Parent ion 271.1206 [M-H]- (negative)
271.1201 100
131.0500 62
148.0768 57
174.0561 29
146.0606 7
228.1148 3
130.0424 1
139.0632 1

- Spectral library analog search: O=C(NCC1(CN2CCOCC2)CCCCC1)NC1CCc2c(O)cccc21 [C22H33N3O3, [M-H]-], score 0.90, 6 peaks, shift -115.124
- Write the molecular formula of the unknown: C14H16N4O2
- Candidate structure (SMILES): O=C(Nc1cnn(C)c1)NC1CCc2c(O)cccc21
- Which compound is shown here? 1-(4-hydroxy-2,3-dihydro-1H-inden-1-yl)-3-(1-methyl-1H-pyrazol-4-yl)urea
- Instrument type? Bruker timsTOF Pro 2
- Collision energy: 20 eV
- CCS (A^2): 162.4
